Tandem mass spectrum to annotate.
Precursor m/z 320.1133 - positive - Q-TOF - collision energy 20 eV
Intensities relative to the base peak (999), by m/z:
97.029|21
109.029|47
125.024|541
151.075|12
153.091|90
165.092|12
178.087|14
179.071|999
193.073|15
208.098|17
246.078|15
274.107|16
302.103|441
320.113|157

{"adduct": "[M+H]+", "neutral_losses": "H2O (water) to 302.103", "formula": "C16H17NO6", "name": "5-{[(3,5-dimethoxy-4-methylphenyl)formamido]methyl}furan-2-carboxylic acid", "smiles": "COc1cc(C(=O)NCc2ccc(C(=O)O)o2)cc(OC)c1C"}
